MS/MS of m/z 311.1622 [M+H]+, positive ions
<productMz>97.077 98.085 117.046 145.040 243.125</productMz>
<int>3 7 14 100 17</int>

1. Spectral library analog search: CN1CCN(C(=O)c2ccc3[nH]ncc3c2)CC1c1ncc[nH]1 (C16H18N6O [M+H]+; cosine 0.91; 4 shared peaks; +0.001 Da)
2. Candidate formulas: C13H27FN2OS2 (+0.1 ppm), C16H18N6O (+2.3 ppm), C11H24FN4O3P (-6.7 ppm), C13H28ClN2O2P (-8.9 ppm), C9H23N6O4P (+9.9 ppm); 33 CHNOPSFCl formulas within 10 ppm
3. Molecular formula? C16H18N6O
4. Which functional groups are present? amide, tertiary amine, pyridine, piperazine, imidazole
5. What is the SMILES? CN1CCN(C(=O)c2ccn3cncc3c2)CC1c1ncc[nH]1
6. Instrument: Bruker timsTOF Pro 2
7. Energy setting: 40 eV
8. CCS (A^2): 174.7
